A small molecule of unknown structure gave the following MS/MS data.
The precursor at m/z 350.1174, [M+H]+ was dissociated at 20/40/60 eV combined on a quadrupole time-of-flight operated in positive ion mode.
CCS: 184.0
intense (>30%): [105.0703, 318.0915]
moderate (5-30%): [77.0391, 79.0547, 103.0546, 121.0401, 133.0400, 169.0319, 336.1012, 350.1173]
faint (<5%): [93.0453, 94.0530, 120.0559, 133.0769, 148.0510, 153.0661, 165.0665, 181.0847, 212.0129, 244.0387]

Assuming [M+H]+, what neutral mass results? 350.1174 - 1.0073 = 349.1101 Da.
Accurate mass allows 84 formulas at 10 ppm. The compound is C16H19N3O4S (+1.4 ppm, 9 rings plus double bonds).
Reading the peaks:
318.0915 C15H16N3O3S+, loss of methanol (CH4O)
169.0319 C8H9O2S+, loss of C8H11N3O2
121.0401 C6H5N2O+, loss of C10H15NO3S
105.0703 C8H9+, loss of C8H11N3O4S
77.0391 C6H5+, loss of C10H15N3O4S; phenyl
Interpreted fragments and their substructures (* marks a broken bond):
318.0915 *C(=O)c1cc(C2CN(S(=O)(=O)c3ccc(C)cc3C)C2)n[nH]1
169.0319 *S(=O)(=O)c1ccc(C)cc1C
105.0703 *c1ccc(C)cc1C
What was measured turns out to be O=S(=O)(c1ccc(C)cc1C)N1CC(c2cc(C(=O)OC)[nH]n2)C1, i.e. C16H19N3O4S.
